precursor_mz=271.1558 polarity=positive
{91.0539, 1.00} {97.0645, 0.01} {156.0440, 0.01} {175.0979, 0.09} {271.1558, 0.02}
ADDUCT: [M+H]+
FORMULA: C15H18N4O
DIAGNOSTIC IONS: 91.0539 = benzyl/tropylium
GROUPS: amide, benzene ring
SMILES: CC1(C)CC1C(=O)Nc1ncn(Cc2ccccc2)n1
INSTRUMENT: Orbitrap ID-X
COLLISION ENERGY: NCE 30
